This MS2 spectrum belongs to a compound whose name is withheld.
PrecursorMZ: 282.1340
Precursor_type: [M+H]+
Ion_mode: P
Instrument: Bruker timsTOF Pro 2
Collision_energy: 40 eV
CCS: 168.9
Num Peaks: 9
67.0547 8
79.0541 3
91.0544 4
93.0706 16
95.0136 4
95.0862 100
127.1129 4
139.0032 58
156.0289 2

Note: [M+H]+ assumed; M = 282.1340 - 1.0073 = 281.1267 Da.
At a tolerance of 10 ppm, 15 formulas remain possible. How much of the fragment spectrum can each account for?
C14H19NO5 +1.4 ppm, 100%
C15H20FNOS +6.3 ppm, 98%
C12H16FN5O2 -7.4 ppm, 99%
Given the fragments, C14H19NO5 is the most plausible formula (+1.4 ppm; RDBE 6).
Fragment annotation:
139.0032 C6H3O4+, loss of C8H17NO
127.1129 C8H15O+, loss of C6H5NO4
95.0862 C7H11+, loss of C7H9NO5
93.0706 C7H9+, loss of C7H11NO5
67.0547 C5H7+, loss of C9H13NO5
Correct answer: COC1(C)CC(NC(=O)c2ccc(C(=O)O)o2)C1(C)C with formula C14H19NO5
